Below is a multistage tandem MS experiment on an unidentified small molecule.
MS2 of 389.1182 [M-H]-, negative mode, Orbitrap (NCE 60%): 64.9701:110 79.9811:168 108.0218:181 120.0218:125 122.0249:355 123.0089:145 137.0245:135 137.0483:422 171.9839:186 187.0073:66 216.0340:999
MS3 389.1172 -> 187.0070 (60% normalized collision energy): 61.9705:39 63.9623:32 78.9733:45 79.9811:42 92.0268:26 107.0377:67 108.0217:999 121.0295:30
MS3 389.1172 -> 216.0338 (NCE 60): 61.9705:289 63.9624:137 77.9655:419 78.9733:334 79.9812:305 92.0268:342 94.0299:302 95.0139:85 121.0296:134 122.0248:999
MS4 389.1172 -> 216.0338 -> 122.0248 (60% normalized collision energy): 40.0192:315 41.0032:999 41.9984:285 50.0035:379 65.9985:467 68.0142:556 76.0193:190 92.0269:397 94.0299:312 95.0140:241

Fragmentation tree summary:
C19H21N2O5S- -(C12H14N2O)-> C7H7O4S-
C19H21N2O5S- -(C11H11NO)-> C8H10NO4S-
{"formula": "C19H22N2O5S", "smiles": "COc1ccc(OC)c(S(=O)(=O)NCC2CC(=O)N(c3ccccc3)C2)c1"}
